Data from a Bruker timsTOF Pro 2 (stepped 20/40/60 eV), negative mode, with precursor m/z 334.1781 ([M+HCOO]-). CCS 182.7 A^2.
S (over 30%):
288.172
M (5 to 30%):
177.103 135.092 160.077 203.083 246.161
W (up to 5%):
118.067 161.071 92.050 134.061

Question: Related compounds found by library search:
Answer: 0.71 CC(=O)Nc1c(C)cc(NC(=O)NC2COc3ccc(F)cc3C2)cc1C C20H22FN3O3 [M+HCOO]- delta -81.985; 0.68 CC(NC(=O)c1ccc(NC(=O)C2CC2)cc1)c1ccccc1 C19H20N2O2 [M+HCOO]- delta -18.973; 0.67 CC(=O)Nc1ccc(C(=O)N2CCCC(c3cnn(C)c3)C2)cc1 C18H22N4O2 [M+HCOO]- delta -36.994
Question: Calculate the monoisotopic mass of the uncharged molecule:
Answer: 289.1790
Question: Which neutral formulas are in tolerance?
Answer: C16H23N3O2 (+3.0 ppm), C11H24ClN7 (+6.0 ppm), C13H27N3O2S (-8.6 ppm); 10 CHNOPSFCl formulas within 10 ppm
Question: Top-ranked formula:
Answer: C16H23N3O2
Question: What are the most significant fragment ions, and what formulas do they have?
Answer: 288.172 C16H22N3O2-; 177.103 C10H13N2O-; 135.092 C8H11N2-
Question: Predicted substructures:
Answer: amide; urea; benzene ring
Question: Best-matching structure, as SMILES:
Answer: CC(=O)Nc1cccc(C(C)NC(=O)NCC2CCC2)c1
Question: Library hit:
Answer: N-[3-(1-{[(cyclobutylmethyl)carbamoyl]amino}ethyl)phenyl]acetamide
